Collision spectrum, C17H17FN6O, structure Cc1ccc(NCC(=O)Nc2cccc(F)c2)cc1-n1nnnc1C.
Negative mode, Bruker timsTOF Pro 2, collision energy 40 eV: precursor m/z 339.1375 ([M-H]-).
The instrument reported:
small peaks, <5%: [90.032]
mid-size peaks, 5-30%: [90.036	130.053	145.078	160.087	170.071]
big peaks, >30%: [110.041	158.073	172.089]
